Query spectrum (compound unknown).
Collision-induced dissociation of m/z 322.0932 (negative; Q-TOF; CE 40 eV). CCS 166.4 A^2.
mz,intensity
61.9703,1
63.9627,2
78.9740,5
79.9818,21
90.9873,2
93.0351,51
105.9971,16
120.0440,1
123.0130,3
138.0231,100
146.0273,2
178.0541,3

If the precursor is [M-H]-, then M = 322.0932 + 1.0073 = 323.1005 Da.
Formula: C13H19F2NO4S, +0.6 ppm, RDBE 4 (one of 53 candidates at 10 ppm).
MS2 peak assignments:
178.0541 C6H12NO3S-, loss of C7H6F2O
138.0231 C3H8NO3S-, loss of C10H10F2O
123.0130 C3H7O3S-, loss of C10H11F2NO
105.9971 C2H4NO2S-, loss of C11H14F2O2
93.0351 C6H5O-, loss of C7H13F2NO3S
79.9818 H2NO2S-, loss of C13H16F2O2
78.9740 HNO2S-, loss of C13H17F2O2
Bond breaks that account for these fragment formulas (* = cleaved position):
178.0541 *C(CC)NS(=O)(=O)CCOC
138.0231 *NS(=O)(=O)CCOC
123.0130 *S(=O)(=O)CCOC
105.9971 *CCS(=O)(=O)N*
Match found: C13H19F2NO4S / CCC(NS(=O)(=O)CCOC)c1ccccc1OC(F)F
